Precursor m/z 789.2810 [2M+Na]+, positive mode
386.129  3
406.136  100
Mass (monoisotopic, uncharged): 383.1457. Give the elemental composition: C18H20F3N3O3. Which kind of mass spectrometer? Bruker timsTOF Pro 2. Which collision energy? 40 eV. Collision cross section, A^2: 261.1.
